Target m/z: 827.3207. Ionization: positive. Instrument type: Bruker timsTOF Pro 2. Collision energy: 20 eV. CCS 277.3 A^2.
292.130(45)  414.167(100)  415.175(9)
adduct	[2M+H]+
neutral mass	413.1587
formula	C21H23N3O6
precursor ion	C42H47N6O12+
fragments	414.167 C21H24N3O6+, 292.130 C14H18N3O4+
smiles	CC1=C(C(=O)OC(C)C)C(c2ccc3c(c2)OCO3)c2c(n(C)c(=O)n(C)c2=O)N1
